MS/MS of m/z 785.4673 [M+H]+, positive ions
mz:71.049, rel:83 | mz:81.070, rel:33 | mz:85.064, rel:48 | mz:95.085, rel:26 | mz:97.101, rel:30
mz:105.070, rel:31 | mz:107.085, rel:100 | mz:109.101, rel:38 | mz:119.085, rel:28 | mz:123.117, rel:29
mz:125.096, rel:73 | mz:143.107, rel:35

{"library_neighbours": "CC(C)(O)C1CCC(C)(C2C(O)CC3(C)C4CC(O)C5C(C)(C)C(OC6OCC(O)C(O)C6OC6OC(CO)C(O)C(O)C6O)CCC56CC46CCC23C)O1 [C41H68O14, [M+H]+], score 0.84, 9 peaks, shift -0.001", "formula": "C41H68O14", "class": "Lipids and lipid-like molecules > Steroids and steroid derivatives > Steroidal glycosides", "name": "Astragaloside IV", "smiles": "CC(C)(O)C1CCC(C)(C2C(O)CC3(C)C4CC(OC5OC(CO)C(O)C(O)C5O)C5C(C)(C)C(OC6OCC(O)C(O)C6O)CCC56CC46CCC23C)O1", "main_genus": "Astragalus", "instrument": "Orbitrap ID-X", "collision_energy": "60% (normalized)"}
